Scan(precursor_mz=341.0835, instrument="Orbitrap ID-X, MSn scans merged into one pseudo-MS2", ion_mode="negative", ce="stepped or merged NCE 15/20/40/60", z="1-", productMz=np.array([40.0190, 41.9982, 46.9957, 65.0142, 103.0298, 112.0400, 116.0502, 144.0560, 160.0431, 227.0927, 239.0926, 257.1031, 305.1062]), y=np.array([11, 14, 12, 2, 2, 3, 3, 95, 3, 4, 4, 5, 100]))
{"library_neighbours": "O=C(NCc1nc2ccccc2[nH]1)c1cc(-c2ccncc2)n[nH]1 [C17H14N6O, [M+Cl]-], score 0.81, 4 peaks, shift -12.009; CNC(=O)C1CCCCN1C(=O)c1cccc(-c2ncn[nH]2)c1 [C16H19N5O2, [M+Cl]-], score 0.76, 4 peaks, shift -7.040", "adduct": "[M+Cl]-", "neutral_mass": "306.1150", "formula": "C14H18N4O2S", "fragments": "305.1062 C14H17N4O2S-, 144.0560 C8H6N3-, 41.9982 CNO-", "diagnostic_ions": "41.9982 = cyanate", "rdbe": "8", "groups": "amide; alcohol; thioether; pyridine; pyrazole", "smiles": "CSCCC(CO)NC(=O)c1cc(-c2ccccn2)n[nH]1", "name": "N-)1-hydroxy-4-(methylsulfanyl)butan-2-yl(-3-(pyridin-2-yl)-1H-pyrazole-5-carboxamide"}
